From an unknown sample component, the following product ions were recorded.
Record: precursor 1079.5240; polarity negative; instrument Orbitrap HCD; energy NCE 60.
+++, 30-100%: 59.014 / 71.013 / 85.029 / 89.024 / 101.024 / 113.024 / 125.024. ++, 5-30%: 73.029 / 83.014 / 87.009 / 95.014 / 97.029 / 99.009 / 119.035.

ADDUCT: [M+HCOO]-
FORMULA: C50H82O22
CLASS: Lipids and lipid-like molecules > Steroids and steroid derivatives > Steroidal glycosides
SMILES: CC1CCC2(OC1)OC1CC3C4CCC5CC(OC6OC(CO)C(OC7OC(COC8OCC(O)C(O)C8O)C(OC8OC(CO)C(O)C(O)C8O)C(O)C7O)C(O)C6O)CCC5(C)C4CCC3(C)C1C2C
